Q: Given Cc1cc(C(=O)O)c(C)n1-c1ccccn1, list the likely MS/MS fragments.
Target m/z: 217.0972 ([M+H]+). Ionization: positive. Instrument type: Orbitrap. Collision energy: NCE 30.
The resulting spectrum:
m/z 80.049, Int. 0.03 C5H6N+
m/z 94.065, Int. 0.03 C6H8N+
m/z 117.057, Int. 0.03
m/z 131.073, Int. 0.03
m/z 132.080, Int. 0.21
m/z 146.096, Int. 0.03
m/z 156.080, Int. 0.03 C11H10N+
m/z 158.084, Int. 0.10 C10H10N2+
m/z 171.091, Int. 0.05 C11H11N2+
m/z 173.107, Int. 1.00 C11H13N2+
m/z 199.086, Int. 0.02 C12H11N2O+
m/z 217.097, Int. 0.08 C12H13N2O2+
